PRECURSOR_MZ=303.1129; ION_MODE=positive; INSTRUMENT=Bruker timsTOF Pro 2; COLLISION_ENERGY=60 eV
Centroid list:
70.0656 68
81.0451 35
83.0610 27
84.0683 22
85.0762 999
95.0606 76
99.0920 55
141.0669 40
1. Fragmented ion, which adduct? [M+H]+
2. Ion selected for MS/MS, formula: C11H19N4O4S+
3. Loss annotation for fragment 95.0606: C6H12N2O4S
4. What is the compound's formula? C11H18N4O4S
5. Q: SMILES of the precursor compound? CC1CNCCN1S(=O)(=O)c1cn(C)c(=O)n(C)c1=O
